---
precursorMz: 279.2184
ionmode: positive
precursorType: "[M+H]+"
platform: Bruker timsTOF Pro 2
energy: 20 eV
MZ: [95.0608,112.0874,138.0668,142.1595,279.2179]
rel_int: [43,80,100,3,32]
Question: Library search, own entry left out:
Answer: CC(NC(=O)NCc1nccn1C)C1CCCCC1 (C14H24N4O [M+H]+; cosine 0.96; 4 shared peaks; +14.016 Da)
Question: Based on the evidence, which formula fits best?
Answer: C15H26N4O
Question: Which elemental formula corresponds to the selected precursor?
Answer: C15H27N4O+
Question: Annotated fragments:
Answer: 138.0668 C6H8N3O+; 112.0874 C5H10N3+; 95.0608 C5H7N2+
Question: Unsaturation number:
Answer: 5
Question: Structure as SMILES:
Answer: CC1CC(C)(C)CCC1NC(=O)NCc1nccn1C
